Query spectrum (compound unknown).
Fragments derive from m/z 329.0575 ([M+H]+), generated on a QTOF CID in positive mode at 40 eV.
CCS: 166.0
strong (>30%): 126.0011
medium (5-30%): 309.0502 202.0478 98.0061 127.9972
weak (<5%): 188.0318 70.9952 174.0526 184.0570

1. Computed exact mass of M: 328.0493
2. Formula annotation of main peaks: 309.0502 C14H11F2N2O2S+; 202.0478 C9H7F3NO+; 188.0318 C8H5F3NO+; 174.0526 C8H7F3N+; 126.0011 C5H4NOS+; 98.0061 C4H4NS+
3. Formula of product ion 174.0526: C8H7F3N+
4. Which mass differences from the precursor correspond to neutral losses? FH (hydrogen fluoride) to 309.0502
5. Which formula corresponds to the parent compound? C14H11F3N2O2S
6. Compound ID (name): 4-(4-methyl-1,3-thiazole-5-carbonyl)-6-(trifluoromethyl)-3,4-dihydro-2H-1,4-benzoxazine
7. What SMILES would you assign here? Cc1ncsc1C(=O)N1CCOc2ccc(C(F)(F)F)cc21
